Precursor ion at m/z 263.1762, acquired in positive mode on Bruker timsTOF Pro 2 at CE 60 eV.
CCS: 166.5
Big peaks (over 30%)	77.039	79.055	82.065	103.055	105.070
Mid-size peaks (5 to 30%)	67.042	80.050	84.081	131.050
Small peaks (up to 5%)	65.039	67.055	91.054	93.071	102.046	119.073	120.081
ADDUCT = [M+H]+
FORMULA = C15H22N2O2
SMILES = COCc1cccc(CC(=O)NC2CCNCC2)c1
